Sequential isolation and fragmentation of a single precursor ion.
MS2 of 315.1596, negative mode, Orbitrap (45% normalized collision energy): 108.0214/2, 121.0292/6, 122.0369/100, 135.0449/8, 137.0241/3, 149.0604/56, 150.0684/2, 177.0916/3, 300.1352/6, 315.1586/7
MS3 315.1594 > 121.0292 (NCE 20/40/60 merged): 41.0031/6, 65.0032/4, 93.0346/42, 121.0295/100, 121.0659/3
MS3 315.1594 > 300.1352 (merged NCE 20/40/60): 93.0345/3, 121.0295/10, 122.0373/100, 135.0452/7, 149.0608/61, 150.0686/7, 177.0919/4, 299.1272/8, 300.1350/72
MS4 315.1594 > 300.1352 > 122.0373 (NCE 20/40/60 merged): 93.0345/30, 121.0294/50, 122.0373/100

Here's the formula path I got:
C19H23O4- -(C12H18O2)-> C7H5O2-
C19H23O4- -(CH3)-> C18H20O4- -(C11H14O2)-> C7H6O2-
adduct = [M-H]-
formula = C19H24O4
class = Lignans, neolignans and related compounds / Dibenzylbutane lignans
smiles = COc1cc(CC(C)C(C)Cc2ccc(O)c(O)c2)ccc1O
